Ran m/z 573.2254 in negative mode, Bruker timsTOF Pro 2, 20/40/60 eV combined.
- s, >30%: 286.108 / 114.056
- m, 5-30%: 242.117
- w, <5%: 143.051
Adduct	[2M-H]-
Formula	C16H17NO4
Precursor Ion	C32H33N2O8-
Groups	carboxylic acid; amide; benzene ring; pyrrolidine; furan
Name	1-[3-(1-benzofuran-2-yl)propanoyl]pyrrolidine-2-carboxylic acid
Smiles	c1c(CCC(=O)N2CCCC2C(=O)O)oc2ccccc12
